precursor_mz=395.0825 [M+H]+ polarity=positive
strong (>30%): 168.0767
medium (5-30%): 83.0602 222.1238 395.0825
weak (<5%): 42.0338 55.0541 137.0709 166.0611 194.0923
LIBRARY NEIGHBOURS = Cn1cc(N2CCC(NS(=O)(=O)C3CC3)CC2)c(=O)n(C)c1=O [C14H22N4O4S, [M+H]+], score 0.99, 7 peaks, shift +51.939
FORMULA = C15H19BrN6O2
FRAGMENTS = 222.1238 C11H16N3O2+, 168.0767 C7H10N3O2+, 83.0602 C4H7N2+
SMILES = c1(N2CCC(Nc3ncc(Br)cn3)CC2)cn(C)c(=O)n(C)c1=O
NAME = 5-{4-[(5-bromopyrimidin-2-yl)amino]piperidin-1-yl}-1,3-dimethyl-1,2,3,4-tetrahydropyrimidine-2,4-dione
INSTRUMENT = Orbitrap ID-X
COLLISION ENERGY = NCE 20/30/60 merged
